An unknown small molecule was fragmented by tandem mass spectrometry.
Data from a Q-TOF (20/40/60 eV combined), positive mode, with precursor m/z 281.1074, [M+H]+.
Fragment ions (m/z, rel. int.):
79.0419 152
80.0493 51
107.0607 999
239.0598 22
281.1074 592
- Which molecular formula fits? C12H16N4O2S
- Which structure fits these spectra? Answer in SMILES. CC(C)n1cc(S(=O)(=O)N(C)c2cccnc2)cn1
